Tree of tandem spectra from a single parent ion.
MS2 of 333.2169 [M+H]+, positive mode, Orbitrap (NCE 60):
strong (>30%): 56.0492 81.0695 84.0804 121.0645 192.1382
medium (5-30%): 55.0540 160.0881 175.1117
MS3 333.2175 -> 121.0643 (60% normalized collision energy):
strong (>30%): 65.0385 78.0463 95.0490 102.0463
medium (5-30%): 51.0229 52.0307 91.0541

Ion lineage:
C19H29N2O3+ -(C11H20N2O2)-> C8H9O+
- Formula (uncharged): C19H28N2O3
- Candidate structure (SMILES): COc1cccc(C2CCN(C(=O)NC3CCC(O)CC3)CC2)c1
